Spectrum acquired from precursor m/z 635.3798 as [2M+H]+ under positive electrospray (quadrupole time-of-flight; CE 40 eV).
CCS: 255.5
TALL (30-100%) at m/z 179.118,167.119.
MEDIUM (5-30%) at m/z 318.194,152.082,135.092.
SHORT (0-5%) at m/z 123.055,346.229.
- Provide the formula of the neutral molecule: C16H23N5O2
- For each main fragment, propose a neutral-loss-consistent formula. 318.194 C16H24N5O2+; 179.118 C10H15N2O+; 167.119 C9H15N2O+; 152.082 C7H10N3O+; 135.092 C8H11N2+
- Propose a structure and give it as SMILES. Cc1[nH]nc(C(=O)NCC2CCCOC2c2cnn(C)c2)c1C
